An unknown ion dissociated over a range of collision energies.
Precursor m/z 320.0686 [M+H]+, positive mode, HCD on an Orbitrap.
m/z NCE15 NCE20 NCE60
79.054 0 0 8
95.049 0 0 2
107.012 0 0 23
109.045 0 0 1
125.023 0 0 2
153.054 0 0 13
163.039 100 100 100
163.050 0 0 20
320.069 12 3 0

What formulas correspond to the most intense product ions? 163.039 C9H7O3+; 107.012 C6H3O2+. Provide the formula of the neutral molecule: C16H14ClNO4. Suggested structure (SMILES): COc1ccc(Cl)cc1NC(=O)c1ccc2c(c1)OCCO2.
